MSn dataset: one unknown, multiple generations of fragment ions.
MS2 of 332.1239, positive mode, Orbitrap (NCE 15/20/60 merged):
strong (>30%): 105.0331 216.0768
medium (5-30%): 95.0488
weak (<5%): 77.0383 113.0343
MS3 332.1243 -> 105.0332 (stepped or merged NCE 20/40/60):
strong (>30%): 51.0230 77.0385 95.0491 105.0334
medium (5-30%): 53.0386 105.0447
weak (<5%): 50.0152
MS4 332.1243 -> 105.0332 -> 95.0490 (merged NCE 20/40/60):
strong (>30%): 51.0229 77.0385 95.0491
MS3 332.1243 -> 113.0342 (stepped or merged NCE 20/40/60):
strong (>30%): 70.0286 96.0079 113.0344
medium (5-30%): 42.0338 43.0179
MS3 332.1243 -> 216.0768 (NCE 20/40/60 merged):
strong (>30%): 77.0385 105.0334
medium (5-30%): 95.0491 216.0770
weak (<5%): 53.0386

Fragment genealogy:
C16H18N3O5+ -(C9H13N3O4)-> C7H5O+
C16H18N3O5+ -(C5H8O3)-> C11H10N3O2+
ADDUCT: [M+H]+
FORMULA: C16H17N3O5
NAME: N4-Benzoyl-2'-deoxycytidine
SMILES: O=C(Nc1ccn(C2CC(O)C(CO)O2)c(=O)n1)c1ccccc1
